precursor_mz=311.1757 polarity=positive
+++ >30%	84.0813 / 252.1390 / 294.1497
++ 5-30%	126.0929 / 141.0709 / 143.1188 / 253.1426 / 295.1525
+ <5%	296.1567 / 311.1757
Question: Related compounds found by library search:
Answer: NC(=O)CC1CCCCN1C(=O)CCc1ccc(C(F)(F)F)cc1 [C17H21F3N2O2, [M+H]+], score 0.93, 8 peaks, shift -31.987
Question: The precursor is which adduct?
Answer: [M+H]+
Question: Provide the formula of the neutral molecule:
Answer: C19H22N2O2
Question: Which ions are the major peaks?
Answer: 294.1497 C19H20NO2+; 252.1390 C17H18NO+; 84.0813 C5H10N+
Question: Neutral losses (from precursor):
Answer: H3N (ammonia) to 294.1497
Question: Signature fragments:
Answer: 84.0813 = tetrahydropyridinium (piperidine type)
Question: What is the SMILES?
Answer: NC(=O)CC1CCCCN1C(=O)Cc1cccc2ccccc12
Question: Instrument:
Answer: Bruker timsTOF Pro 2
Question: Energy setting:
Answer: 20 eV
Question: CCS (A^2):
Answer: 170.6
